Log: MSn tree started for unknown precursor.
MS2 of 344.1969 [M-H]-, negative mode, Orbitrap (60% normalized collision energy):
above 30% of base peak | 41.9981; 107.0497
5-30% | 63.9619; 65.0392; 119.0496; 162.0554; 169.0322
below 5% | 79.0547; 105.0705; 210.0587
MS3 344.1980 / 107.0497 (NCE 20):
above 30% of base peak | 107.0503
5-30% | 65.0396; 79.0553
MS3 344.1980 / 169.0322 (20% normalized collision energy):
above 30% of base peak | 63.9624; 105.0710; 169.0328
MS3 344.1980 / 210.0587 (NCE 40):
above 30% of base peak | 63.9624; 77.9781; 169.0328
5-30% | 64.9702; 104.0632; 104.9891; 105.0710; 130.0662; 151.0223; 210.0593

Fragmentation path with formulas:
C19H26N3O3-, minus C12H19N3O2 gives C7H7O-
Composition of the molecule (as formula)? C19H27N3O3. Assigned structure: O=C(NCCc1cccc(O)c1)N1CCC(C(=O)N2CCCC2)CC1.
